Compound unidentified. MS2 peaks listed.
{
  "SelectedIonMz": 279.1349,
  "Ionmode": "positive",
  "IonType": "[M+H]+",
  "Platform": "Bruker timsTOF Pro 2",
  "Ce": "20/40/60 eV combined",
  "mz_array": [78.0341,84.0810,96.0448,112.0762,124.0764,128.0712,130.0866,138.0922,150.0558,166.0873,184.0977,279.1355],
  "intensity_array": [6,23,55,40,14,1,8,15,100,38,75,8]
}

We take [M+H]+, so the intact neutral weighs 279.1349 - 1.0073 = 278.1276 Da.
20 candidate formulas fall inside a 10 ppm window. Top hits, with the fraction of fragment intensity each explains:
C11H19FN2O5 -0.6 ppm, 62%
C14H18N2O4 +3.5 ppm, 100%
C12H20F2N2OS +4.3 ppm, 61%
C8H19N6O3P +7.2 ppm, 73%
C11H22N2O4S -8.6 ppm, 62%
In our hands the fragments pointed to C14H18N2O4: +3.5 ppm, RDBE 7.
Fragment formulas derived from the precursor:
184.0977 C9H14NO3+, loss of C5H5NO
166.0873 C9H12NO2+, loss of C5H7NO2
150.0558 C8H8NO2+, loss of C6H11NO2
138.0922 C8H12NO+, loss of C6H7NO3
130.0866 C6H12NO2+, loss of C8H7NO2
124.0764 C7H10NO+, loss of C7H9NO3
112.0762 C6H10NO+, loss of C8H9NO3
96.0448 C5H6NO+, loss of C9H13NO3
84.0810 C5H10N+, loss of C9H9NO4; tetrahydropyridinium (piperidine type)
Solution: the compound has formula C14H18N2O4 and SMILES O=C(O)C1CCCN(C(=O)CCn2ccccc2=O)C1.
Note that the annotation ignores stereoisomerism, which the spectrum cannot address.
